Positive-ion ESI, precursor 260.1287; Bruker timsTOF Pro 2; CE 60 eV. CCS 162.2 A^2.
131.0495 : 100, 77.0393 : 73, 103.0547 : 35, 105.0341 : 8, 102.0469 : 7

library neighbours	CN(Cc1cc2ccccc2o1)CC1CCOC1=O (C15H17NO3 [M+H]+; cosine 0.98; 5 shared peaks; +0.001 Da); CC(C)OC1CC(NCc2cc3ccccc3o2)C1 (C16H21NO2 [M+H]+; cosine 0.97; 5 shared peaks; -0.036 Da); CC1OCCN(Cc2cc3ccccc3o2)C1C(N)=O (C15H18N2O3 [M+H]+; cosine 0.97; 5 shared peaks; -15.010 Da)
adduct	[M+H]+
candidate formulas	C8H17N7OS (-0.4 ppm), C6H19FN5O3P (+1.8 ppm), C15H17NO3 (+2.2 ppm), C9H19F2NO5 (-6.6 ppm); 13 CHNOPSFCl formulas within 10 ppm
formula	C15H17NO3
fragments	131.0495 C9H7O+; 105.0341 C7H5O+; 103.0547 C8H7+; 102.0469 C8H6+; 77.0393 C6H5+
diagnostic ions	77.0393 = phenyl
name	(3S)-1-[(1-benzofuran-2-yl)methyl]piperidine-3-carboxylic acid
smiles	O=C(O)C1CCCN(Cc2cc3ccccc3o2)C1
